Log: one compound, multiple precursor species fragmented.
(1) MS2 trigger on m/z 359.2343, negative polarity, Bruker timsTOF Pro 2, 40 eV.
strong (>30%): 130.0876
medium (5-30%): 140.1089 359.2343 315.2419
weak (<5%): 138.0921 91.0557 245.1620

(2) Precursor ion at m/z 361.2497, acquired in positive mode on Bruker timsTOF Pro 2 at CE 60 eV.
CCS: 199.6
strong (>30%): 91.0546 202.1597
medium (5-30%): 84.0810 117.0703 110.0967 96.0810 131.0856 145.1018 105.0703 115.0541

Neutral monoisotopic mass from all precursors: 360.2416 from 359.2343 as [M-H]-; 360.2424 from 361.2497 as [M+H]+.
{"formula": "C21H32N2O3", "fragments": "from the [M+H]+ precursor, 202.1597 C14H20N+; 117.0703 C9H9+; 110.0967 C7H12N+; 91.0546 C7H7+; 84.0810 C5H10N+", "smiles": "C(c1ccccc1)C1CCN(C(C)C(=O)NC(CC(C)C)C(=O)O)CC1", "name": "(2S)-2-[2-(4-benzylpiperidin-1-yl)propanamido]-4-methylpentanoic acid"}
